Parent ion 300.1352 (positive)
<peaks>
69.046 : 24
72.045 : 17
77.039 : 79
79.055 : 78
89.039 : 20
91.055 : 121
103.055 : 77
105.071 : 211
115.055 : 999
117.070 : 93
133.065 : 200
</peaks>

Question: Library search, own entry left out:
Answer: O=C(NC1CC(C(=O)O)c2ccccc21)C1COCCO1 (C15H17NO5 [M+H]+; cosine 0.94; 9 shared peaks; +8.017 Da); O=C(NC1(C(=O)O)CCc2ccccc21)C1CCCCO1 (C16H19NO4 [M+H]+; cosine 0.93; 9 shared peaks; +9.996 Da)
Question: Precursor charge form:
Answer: [M+H]+
Question: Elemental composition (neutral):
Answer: C16H17N3O3
Question: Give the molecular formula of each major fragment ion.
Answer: 133.065 C9H9O+, 117.070 C9H9+, 115.055 C9H7+, 105.071 C8H9+, 103.055 C8H7+, 91.055 C7H7+, 79.055 C6H7+, 77.039 C6H5+
Question: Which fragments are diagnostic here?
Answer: 91.055 = benzyl/tropylium, 77.039 = phenyl
Question: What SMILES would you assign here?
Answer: O=C(CCn1cccn1)NC1CC(C(=O)O)c2ccccc21
Question: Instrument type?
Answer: Bruker timsTOF Pro 2
Question: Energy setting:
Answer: 60 eV
Question: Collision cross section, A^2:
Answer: 170.3
